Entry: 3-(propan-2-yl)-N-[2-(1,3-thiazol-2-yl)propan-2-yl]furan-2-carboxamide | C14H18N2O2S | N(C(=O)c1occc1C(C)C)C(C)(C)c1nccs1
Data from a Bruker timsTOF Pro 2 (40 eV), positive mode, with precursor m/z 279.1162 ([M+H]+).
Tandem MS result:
peakList <- data.frame(mass_to_charge = c(86.007, 98.007, 126.038, 137.060, 154.087),
  I = c(4, 6, 100, 5, 2),
  label = c("C3H4NS+", NA, "C6H8NS+", "C8H9O2+", "C8H12NO2+"))
